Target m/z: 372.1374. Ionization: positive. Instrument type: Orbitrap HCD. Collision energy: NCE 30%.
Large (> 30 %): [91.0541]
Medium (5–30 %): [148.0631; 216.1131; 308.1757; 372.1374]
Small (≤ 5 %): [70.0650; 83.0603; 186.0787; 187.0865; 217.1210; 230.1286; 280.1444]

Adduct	[M+H]+
Formula	C19H21N3O3S
Smiles	CN(C1CCN(c2nc3ccccc3o2)C1)S(=O)(=O)Cc1ccccc1
